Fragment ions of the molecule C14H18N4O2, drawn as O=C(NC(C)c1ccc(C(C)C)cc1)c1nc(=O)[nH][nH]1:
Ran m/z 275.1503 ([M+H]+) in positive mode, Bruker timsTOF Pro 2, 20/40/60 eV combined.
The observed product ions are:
High (> 30 %): [112.0146 [C3H2N3O2+] / 129.0411 [C3H5N4O2+] / 147.1169 [C11H15+]]
Mid (5–30 %): [105.0708 [C8H9+] / 106.0754 / 116.0600 / 137.0840]
Low (≤ 5 %): [78.0420 / 91.0524 / 103.0537 [C8H7+] / 118.0752]
